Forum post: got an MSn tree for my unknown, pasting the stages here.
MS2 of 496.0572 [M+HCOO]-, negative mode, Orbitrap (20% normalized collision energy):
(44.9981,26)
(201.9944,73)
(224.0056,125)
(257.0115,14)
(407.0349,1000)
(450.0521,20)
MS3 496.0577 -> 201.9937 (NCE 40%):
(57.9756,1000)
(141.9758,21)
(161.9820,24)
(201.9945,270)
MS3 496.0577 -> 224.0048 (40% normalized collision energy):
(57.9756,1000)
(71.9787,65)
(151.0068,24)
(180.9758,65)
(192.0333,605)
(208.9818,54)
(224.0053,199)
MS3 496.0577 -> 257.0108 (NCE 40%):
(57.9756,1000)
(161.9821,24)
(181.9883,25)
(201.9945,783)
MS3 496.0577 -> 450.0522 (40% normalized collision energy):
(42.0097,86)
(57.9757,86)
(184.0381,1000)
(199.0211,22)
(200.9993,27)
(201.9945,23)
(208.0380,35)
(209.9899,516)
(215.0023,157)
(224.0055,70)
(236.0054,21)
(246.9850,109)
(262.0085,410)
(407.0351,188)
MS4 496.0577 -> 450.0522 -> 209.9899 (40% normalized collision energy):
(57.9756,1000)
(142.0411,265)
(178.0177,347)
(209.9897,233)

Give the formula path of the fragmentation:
C19H14ClF3N7O2S- -(C10H10ClN3O2)-> C9H4F3N4S-
C19H14ClF3N7O2S- -(CH2O2)-> C18H12ClF3N7S- -(C10H7F3N4)-> C8H5ClN3S-
FORMULA: C18H13ClF3N7S
SMILES: n1(-c2ccc(C(F)(F)F)cc2)nnnc1CSc1nnc(-c2ccccc2Cl)n1C
